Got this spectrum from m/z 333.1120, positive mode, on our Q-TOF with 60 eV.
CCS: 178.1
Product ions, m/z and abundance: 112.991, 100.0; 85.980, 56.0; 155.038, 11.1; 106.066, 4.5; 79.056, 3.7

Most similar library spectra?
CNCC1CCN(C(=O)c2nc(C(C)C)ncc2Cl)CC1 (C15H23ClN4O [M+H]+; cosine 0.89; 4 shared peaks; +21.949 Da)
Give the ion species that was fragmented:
[M+H]+
Exact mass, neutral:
332.1040
So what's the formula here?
C16H17ClN4O2
Formula, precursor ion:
C16H18ClN4O2+
Major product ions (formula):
155.038 C7H8ClN2+, 112.991 C4H2ClN2+, 106.066 C7H8N+, 79.056 C6H7+
Structure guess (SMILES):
CC(C)c1ncc(Cl)c(C(=O)NC(C(N)=O)c2ccccc2)n1
